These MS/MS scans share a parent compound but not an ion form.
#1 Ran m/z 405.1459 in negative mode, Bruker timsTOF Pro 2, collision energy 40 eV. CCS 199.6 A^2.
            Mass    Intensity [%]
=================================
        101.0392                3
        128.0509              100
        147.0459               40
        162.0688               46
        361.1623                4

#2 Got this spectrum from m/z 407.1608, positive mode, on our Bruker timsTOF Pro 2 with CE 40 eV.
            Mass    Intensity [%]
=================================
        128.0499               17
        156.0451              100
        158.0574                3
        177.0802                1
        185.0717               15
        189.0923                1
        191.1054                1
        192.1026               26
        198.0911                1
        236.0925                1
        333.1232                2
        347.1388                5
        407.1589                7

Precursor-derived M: 406.1532 from 405.1459 as [M-H]-; 406.1535 from 407.1608 as [M+H]+.
Which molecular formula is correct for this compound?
C23H22N2O5
Can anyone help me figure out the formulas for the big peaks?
from the [M+H]+ precursor, 347.1388 C21H19N2O3+, 192.1026 C11H14NO2+, 185.0717 C11H9N2O+, 156.0451 C10H6NO+, 128.0499 C9H6N+
Report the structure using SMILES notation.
c1ncc2ccccc2c1C(=O)N1CCc2cc(OC)c(OC)cc2C1CC(=O)O
Record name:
2-[2-(isoquinoline-4-carbonyl)-6,7-dimethoxy-1,2,3,4-tetrahydroisoquinolin-1-yl]acetic acid
